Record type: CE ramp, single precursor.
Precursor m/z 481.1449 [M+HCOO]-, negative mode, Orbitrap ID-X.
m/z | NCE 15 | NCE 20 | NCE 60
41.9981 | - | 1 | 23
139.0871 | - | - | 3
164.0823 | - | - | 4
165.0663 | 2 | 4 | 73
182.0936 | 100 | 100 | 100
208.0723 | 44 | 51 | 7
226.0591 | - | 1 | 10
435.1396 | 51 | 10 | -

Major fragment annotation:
435.1396 C19H18F3N6O3-, 208.0723 C9H10N3O3-, 182.0936 C8H12N3O2-, 165.0663 C8H9N2O2-, 41.9981 CNO-
Q: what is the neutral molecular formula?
C19H19F3N6O3
Structure, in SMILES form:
O=C(NCC1CCCC12NC(=O)NC2=O)Nc1ccn(-c2cccc(C(F)(F)F)c2)n1
